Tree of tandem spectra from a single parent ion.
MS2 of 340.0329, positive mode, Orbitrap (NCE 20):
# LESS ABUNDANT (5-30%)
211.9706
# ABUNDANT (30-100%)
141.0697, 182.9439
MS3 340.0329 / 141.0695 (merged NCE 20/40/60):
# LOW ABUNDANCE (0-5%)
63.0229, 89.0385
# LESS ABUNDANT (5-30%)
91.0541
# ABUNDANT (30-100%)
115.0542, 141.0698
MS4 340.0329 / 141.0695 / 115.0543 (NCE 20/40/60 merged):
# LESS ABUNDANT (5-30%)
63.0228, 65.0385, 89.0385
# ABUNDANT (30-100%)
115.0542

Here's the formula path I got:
C18H15BrNO+, minus C7H6BrNO gives C11H9+, minus C2H2 gives C9H7+
{"adduct": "[M+H]+", "formula": "C18H14BrNO", "smiles": "O=C(NCc1cccc2ccccc12)c1ccccc1Br"}
